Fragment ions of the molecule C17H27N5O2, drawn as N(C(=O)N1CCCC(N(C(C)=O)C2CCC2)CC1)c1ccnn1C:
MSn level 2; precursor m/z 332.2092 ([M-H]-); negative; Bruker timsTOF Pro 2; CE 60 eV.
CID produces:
Abundant, > 30 %: 84.0462 [C4H6NO-]
Less abundant, 5–30 %: 96.0566 [C4H6N3-] / 112.0770 [C6H10NO-]
Low abundance, ≤ 5 %: 107.0133
